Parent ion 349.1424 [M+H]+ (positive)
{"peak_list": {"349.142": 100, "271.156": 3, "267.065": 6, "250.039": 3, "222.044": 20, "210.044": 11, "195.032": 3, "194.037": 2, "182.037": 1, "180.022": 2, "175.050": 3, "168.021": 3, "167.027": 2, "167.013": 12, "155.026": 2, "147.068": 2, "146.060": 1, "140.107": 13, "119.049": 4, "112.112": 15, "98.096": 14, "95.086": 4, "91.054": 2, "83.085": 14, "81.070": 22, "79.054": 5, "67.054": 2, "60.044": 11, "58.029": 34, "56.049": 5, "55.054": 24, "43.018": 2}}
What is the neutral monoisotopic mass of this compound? 348.1353. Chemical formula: C17H21ClN4O2. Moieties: amide, methoxy, benzene ring, aryl chloride. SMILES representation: COc1cc(-c2cn(CC(=O)NC3CCCCC3)nn2)ccc1Cl. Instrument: Orbitrap ID-X. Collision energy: NCE 20/45/60 merged.
